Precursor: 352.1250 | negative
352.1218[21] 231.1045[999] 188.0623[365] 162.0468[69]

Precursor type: [M-H]-
Formula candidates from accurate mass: C15H20FN5O2S (+0.3 ppm), C18H25ClNO2P (+3.2 ppm), C12H18F3N5O4 (+3.4 ppm); 33 CHNOPSFCl formulas within 5 ppm
Q: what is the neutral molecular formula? C15H20FN5O2S
Calculated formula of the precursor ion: C15H19FN5O2S-
Which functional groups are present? sulfonamide; benzene ring; piperazine; pyrimidine; aryl fluoride
Structure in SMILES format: c12ncnc(N3CCN(S(=O)(=O)NC(C)C)CC3)c1cccc2F
Which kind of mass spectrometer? Orbitrap ID-X
CE: NCE 30%
